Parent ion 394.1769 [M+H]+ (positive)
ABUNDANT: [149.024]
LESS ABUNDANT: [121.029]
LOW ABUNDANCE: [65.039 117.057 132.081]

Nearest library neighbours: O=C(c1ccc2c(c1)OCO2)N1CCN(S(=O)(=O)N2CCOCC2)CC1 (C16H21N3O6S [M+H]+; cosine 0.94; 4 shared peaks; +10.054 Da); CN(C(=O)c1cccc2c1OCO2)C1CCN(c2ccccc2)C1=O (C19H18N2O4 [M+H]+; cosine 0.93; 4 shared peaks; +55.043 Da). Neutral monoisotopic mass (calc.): 393.1689. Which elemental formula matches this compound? C22H23N3O4. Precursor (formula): C22H24N3O4+. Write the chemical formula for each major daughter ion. 149.024 C8H5O3+, 121.029 C7H5O2+, 117.057 C8H7N+. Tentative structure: O=C(NCc1ccc2c(c1)CNC2)C1CCCN1C(=O)c1ccc2c(c1)OCO2. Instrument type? Bruker timsTOF Pro 2. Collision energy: 60 eV. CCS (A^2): 189.3.
